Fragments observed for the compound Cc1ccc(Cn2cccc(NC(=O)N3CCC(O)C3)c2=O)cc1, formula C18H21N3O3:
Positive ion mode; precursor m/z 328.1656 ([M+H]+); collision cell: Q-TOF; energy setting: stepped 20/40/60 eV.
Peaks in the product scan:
```text
'241.0975','33' <C14H13N2O2+>
'105.0703','100' <C8H9+>
'103.0544','5' <C8H7+>
'88.0759','24' <C4H10NO+>
'79.0544','6' <C6H7+>
'77.0390','5' <C6H5+>
```
CCS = 183.9
